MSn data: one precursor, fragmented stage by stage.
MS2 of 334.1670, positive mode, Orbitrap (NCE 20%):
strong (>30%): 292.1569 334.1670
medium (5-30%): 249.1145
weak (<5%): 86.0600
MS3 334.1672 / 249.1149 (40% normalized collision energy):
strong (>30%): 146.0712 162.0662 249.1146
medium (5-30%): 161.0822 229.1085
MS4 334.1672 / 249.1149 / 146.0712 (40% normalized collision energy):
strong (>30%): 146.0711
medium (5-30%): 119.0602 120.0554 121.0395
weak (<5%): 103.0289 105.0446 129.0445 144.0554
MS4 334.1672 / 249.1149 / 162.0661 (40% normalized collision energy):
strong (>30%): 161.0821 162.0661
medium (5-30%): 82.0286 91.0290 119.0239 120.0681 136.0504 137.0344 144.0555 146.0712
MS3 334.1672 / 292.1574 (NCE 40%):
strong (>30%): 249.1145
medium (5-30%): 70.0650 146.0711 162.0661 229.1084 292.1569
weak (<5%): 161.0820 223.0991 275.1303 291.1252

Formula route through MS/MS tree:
C16H21FN5O2+, minus C4H7NO gives C12H14FN4O+, minus C4H6FNO gives C8H8N3+
C16H21FN5O2+, minus C2H2O gives C14H19FN5O+
{"adduct": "[M+H]+", "formula": "C16H20FN5O2", "smiles": "CC(=O)N1CCN(c2cc(-c3noc(C(C)(C)F)n3)ccn2)CC1"}
